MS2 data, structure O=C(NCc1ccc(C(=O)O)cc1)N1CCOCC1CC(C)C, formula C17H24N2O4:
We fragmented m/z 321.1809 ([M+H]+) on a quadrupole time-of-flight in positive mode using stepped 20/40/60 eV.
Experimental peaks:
144.139 -> 100; 321.182 -> 21; 107.050 -> 12; 135.044 -> 9; 83.087 -> 5; 114.056 -> 3
